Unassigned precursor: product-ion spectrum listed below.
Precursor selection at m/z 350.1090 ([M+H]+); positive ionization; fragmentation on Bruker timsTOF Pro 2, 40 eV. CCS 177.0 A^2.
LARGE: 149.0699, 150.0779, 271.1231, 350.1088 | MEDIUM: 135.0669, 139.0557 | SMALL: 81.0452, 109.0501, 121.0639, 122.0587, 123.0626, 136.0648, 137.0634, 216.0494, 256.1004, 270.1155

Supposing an [M+H]+ ion, M works out to 350.1090 - 1.0073 = 349.1017 Da.
10 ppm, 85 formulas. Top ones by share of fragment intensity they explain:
C12H17F2N5O3S -0.8 ppm, 100%
C13H21FN3O3PS -2.3 ppm, 100%
C15H16FN5O2S +2.4 ppm, 100%
C14H21ClFN3O2S -2.8 ppm, 100%
C13H18F2N3O4P +4.1 ppm, 100%
On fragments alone C15H16FN5O2S and C12H17F2N5O3S are a draw. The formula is C15H16FN5O2S (+2.4 ppm, RDBE 10).
Major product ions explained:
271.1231 C14H14FN5+, loss of CH3O2S
150.0779 C6H8N5+, loss of C9H9FO2S
135.0669 C6H7N4+, loss of C9H10FNO2S
Suggested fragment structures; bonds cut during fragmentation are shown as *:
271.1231 *c1ccc(C(C)Nc2ccc3nnc(C)n3n2)cc1F
150.0779 *Nc1ccc2nnc(C)n2n1
135.0669 *c1ccc2nnc(C)n2n1
Compound: N-[1-(3-fluoro-4-methanesulfonylphenyl)ethyl]-3-methyl-[1,2,4]triazolo[4,3-b]pyridazin-6-amine. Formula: C15H16FN5O2S. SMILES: Cc1nnc2ccc(NC(C)c3ccc(S(C)(=O)=O)c(F)c3)nn12.
